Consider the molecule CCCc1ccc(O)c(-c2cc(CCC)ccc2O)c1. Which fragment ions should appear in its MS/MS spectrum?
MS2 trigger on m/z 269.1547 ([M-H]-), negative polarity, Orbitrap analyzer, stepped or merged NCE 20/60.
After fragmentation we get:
269.155 999
225.092 112
240.115 83
239.107 21
